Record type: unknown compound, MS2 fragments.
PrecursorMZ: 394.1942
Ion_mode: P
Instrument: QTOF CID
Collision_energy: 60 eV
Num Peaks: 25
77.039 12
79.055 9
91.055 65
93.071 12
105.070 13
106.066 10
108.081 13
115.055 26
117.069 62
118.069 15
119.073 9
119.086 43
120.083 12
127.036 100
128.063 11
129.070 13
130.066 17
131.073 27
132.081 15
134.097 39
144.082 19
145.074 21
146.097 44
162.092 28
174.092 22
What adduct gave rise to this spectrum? [M+H]+. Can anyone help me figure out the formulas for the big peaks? 132.081 C9H10N+, 131.073 C9H9N+, 127.036 C7H5F2+, 119.073 C8H9N+, 108.081 C7H10N+, 106.066 C7H8N+, 91.055 C7H7+, 77.039 C6H5+. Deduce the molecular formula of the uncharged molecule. C20H25F2N3O3. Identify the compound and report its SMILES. CC(=O)NCC12CC(C(=O)NCc3cc(F)cc(F)c3)(C1)C1(CCNCC1)O2.
